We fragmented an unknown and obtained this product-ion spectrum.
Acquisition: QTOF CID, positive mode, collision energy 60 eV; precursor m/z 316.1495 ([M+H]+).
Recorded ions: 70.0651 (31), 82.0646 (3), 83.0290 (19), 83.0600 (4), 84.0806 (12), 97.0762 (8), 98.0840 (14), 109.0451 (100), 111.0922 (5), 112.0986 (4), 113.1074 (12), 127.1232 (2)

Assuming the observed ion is [M+H]+, M is 316.1495 - 1.0073 = 315.1422 Da.
formula_candidates=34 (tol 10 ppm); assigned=C14H22FN3O2S; error=+1.7 ppm; rdbe=5
Diagnostic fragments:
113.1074 C6H13N2+, loss of C8H10FNO2S
109.0451 C7H6F+, loss of C7H17N3O2S; fluorobenzyl
98.0840 C5H10N2+, loss of C9H13FNO2S
84.0806 C5H10N+, loss of C9H13FN2O2S
70.0651 C4H8N+, loss of C10H15FN2O2S
Which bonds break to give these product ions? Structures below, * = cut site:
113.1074 *CN1CCN(C)CC1
109.0451 *c1ccc(F)cc1C
98.0840 *N1CCN(C)CC1
84.0806 *CCN(C)CC*
These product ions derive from c1(C)cc(F)ccc1S(=O)(=O)NCCN1CCN(C)CC1, molecular formula C14H22FN3O2S.
